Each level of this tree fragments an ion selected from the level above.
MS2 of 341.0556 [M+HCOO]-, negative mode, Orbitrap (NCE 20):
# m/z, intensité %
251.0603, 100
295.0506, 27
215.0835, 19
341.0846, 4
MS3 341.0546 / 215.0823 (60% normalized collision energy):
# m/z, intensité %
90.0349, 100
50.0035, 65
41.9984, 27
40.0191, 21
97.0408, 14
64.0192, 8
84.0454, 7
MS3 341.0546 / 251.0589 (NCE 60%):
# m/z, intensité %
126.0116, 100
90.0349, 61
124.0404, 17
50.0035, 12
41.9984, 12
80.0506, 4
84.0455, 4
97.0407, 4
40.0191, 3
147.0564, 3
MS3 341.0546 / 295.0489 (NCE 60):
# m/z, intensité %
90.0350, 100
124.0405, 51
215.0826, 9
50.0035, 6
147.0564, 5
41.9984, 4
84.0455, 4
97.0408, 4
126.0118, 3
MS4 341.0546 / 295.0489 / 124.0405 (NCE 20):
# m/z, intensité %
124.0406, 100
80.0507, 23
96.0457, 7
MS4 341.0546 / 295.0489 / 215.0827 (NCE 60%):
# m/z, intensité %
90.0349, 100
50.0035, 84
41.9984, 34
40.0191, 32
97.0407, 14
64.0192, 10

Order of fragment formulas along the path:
C14H14ClN2O6-, minus C2H3ClO4 gives C12H11N2O2-
C14H14ClN2O6-, minus C2H2O4 gives C12H12ClN2O2-
C14H14ClN2O6-, minus CH2O2 gives C13H12ClN2O4-, minus C7H6ClNO2 gives C6H6NO2-
C14H14ClN2O6-, minus CH2O2 gives C13H12ClN2O4-, minus CHClO2 gives C12H11N2O2-
1. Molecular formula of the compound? C13H13ClN2O4
2. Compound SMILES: O=C(CNC(=O)C1CC1)Nc1ccc(Cl)c(C(=O)O)c1
